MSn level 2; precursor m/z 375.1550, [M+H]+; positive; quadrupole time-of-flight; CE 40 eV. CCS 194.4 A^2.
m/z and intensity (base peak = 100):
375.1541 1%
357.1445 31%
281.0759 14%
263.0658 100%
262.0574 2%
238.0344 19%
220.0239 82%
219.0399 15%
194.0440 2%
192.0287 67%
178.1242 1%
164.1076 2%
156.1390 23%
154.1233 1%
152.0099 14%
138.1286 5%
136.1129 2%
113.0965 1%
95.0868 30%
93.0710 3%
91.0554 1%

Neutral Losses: H2O (water) to 357.1445
Formula: C20H23FN2O2S
Smiles: O=C(Cc1nc(-c2ccc(F)cc2)cs1)N1CCOC2(CCCCC2)C1
